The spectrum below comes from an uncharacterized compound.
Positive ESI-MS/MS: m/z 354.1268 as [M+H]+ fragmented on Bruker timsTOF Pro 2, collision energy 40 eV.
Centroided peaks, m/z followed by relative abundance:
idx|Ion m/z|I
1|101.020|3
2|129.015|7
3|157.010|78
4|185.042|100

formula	C16H17F2N3O4
smiles	C1C(O)CC(c2nc(C)no2)N1C(=O)c1c(F)ccc(OCC)c1F
